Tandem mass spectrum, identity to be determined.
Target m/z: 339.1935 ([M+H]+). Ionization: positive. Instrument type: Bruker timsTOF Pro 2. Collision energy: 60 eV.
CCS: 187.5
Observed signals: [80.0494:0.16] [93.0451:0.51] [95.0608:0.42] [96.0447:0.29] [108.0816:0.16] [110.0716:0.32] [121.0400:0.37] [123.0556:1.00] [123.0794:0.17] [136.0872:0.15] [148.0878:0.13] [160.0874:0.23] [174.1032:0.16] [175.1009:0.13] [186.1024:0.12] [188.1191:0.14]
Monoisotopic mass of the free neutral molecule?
338.1855
Proposed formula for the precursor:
C18H23N6O+
Annotate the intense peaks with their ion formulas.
123.0556 C6H7N2O+, 121.0400 C6H5N2O+, 110.0716 C5H8N3+, 95.0608 C5H7N2+, 93.0451 C5H5N2+
What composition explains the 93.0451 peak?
C5H5N2+
Product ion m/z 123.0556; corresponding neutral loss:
C12H16N4
Neutral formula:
C18H22N6O
Compute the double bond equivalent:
11
Key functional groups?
amide; pyrrolidine
Putative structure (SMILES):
Cc1nnccc1C(=O)N1CC(c2nc(C3CC3)n[nH]2)C(C2CC2)C1
